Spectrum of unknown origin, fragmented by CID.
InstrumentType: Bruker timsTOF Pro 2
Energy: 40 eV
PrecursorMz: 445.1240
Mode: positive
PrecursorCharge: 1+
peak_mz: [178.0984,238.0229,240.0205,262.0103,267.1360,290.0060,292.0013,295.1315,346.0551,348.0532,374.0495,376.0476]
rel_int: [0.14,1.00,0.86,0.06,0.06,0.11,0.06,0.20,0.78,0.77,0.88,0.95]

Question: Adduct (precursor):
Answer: [M+H]+
Question: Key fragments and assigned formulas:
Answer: 374.0495 C17H17BrN3O2+, 346.0551 C16H17BrN3O+, 295.1315 C17H17N3O2+, 238.0229 C11H13BrN+, 178.0984 C9H12N3O+
Question: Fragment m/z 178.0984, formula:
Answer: C9H12N3O+
Question: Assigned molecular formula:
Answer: C21H25BrN4O2
Question: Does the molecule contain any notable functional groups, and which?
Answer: amide, tertiary amine, aniline nitrogen, benzene ring, pyridine, morpholine, pyrrolidine
Question: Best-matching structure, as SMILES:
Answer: O=C(Nc1ccc(N2CCOCC2)cn1)C(c1ccc(Br)cc1)N1CCCC1
